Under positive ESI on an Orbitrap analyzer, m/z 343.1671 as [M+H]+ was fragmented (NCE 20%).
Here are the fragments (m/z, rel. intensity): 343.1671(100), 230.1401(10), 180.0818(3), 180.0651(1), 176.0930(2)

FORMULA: C17H19FN6O
SMILES: Cc1nc2ncnn2c(N2CCC(COc3ccc(F)cn3)C2)c1C
